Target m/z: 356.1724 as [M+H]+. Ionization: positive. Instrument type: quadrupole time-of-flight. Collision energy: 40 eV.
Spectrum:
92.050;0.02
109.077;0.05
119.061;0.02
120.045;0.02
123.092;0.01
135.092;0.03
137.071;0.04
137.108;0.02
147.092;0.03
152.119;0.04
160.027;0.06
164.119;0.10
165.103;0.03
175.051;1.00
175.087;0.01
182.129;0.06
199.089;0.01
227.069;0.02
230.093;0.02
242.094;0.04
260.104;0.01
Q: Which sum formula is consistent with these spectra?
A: C18H21N5O3
Q: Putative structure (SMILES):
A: COc1cccc2c(C(=O)NC3CCOC3c3cnn(C)c3C)n[nH]c12
